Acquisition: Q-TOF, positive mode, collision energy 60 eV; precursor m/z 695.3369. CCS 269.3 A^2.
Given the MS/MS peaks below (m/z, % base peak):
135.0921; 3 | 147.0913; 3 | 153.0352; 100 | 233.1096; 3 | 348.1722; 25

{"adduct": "[2M+H]+", "neutral_mass": "347.1645", "formula": "C18H22FN3O3", "fragments": "348.1722 C18H23FN3O3+, 153.0352 C8H6FO2+, 135.0921 C8H11N2+", "smiles": "COCC1CN(C(=O)c2c(F)cccc2OC)CC1c1cnn(C)c1"}
